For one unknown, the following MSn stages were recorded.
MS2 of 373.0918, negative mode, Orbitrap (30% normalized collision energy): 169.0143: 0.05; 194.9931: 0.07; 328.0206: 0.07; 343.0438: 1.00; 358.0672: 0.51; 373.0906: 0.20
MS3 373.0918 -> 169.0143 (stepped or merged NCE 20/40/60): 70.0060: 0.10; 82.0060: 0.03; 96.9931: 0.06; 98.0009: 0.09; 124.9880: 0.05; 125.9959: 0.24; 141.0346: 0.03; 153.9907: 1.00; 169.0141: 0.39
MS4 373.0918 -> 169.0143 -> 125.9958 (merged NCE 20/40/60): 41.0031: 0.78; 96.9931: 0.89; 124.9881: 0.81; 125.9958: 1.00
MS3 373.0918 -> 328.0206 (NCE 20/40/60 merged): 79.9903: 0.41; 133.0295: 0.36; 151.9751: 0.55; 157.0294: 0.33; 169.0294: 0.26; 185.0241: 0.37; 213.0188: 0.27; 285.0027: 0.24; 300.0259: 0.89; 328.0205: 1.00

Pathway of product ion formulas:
C19H17O8- -(C3H9)-> C16H8O8-
What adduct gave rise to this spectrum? [M-H]-
Q: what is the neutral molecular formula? C19H18O8
Structure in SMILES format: COc1cccc(O)c1-c1cc(=O)c2c(O)c(OC)c(OC)c(OC)c2o1
Identified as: Skullcapflavone II
